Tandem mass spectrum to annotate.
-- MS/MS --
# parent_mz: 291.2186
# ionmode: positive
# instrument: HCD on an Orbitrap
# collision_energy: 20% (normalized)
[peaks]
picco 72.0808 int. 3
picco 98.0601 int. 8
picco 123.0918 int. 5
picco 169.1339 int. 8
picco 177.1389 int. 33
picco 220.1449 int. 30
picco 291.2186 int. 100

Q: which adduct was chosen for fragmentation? [M+H]+. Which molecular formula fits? C16H26N4O. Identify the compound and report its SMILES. CN(C)c1ccc(C(C)(C)CNC(=O)N2CCCC2)cn1.
